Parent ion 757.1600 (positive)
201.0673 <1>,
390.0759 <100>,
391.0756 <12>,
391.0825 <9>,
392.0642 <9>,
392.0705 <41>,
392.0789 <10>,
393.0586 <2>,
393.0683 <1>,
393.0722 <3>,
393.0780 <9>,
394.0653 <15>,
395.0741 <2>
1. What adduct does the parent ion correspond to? [2M+Na]+
2. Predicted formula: C17H19Cl2N3O2
3. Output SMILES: Cc1nc(C)c(CCC(=O)NCCc2ccc(Cl)cc2Cl)c(=O)[nH]1
4. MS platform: Bruker timsTOF Pro 2
5. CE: 40 eV
6. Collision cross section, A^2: 257.8
